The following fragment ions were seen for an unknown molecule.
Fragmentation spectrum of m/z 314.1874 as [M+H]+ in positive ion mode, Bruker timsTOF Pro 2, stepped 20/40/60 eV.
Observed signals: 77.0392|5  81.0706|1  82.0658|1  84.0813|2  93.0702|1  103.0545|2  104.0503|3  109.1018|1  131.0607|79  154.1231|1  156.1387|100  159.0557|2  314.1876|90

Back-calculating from [M+H]+, 314.1874 - 1.0073 yields a neutral mass of 313.1801 Da.
Exam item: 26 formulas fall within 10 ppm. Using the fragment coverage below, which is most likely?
C15H24FN3O3 -0.1 ppm, 59%
C18H23N3O2 +3.5 ppm, 100%
C11H20FN9O +8.4 ppm, 99%
Coverage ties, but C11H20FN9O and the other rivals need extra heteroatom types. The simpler C18H23N3O2 is right (+3.5 ppm; RDBE 9).
Fragment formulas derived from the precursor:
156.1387 C9H18NO+, loss of C9H6N2O
131.0607 C8H7N2+, loss of C10H17NO2
104.0503 C7H6N+, loss of C11H18N2O2
77.0392 C6H5+, loss of C12H19N3O2; phenyl
Annotated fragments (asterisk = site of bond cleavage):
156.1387 *N1CCC(C2CCOC2)CC1
131.0607 *Cc1ccc2[nH]ncc2c1
ID: O=C(Cc1ccc2[nH]ncc2c1)N1CCC(C2CCOC2)CC1  FORMULA: C18H23N3O2
